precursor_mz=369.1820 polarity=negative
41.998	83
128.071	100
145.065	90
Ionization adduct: [M-H]-. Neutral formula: C21H26N2O4. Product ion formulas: 145.065 C10H9O-, 128.071 C6H10NO2-, 41.998 CNO-. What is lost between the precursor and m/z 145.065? C11H16N2O3. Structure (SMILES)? Cc1cc2occ(C(=O)NC3CC(N(CC(=O)O)CC4CC4)C3)c2cc1C. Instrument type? Orbitrap ID-X. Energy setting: NCE 60.
